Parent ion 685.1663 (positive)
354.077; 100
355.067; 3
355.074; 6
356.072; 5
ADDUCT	[2M+Na]+
NEUTRAL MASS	331.0878
FORMULA	C17H17NO4S
GROUPS	sulfonamide, benzene ring
SMILES	O=S(=O)(c1ccc2c(c1)OCCO2)N1CCc2ccccc2C1
NAME	2-(2,3-dihydro-1,4-benzodioxine-6-sulfonyl)-1,2,3,4-tetrahydroisoquinoline
INSTRUMENT	Bruker timsTOF Pro 2
COLLISION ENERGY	40 eV
CCS	261.0
